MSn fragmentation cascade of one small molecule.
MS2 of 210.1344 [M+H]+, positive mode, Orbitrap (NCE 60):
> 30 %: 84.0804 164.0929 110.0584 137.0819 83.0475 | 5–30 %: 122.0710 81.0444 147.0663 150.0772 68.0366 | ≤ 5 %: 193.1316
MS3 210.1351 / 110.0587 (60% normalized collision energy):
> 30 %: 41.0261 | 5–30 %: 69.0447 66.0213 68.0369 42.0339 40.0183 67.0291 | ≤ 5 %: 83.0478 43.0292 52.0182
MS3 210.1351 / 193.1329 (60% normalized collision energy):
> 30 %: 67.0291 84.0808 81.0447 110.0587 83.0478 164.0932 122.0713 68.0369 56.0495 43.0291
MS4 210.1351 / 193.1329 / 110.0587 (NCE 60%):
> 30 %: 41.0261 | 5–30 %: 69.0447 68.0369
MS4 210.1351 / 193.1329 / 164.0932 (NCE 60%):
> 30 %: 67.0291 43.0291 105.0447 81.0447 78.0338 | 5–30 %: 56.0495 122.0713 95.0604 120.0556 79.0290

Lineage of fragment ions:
C9H16N5O+, minus C5H10NO gives C4H6N4+
C9H16N5O+, minus HO gives C9H15N5+, minus C5H9N gives C4H6N4+
C9H16N5O+, minus HO gives C9H15N5+, minus C2H5 gives C7H10N5+
FORMULA: C9H15N5O
SMILES: N=c1nc(N2CCCCC2)cc(N)n1O
NAME: minoxidil
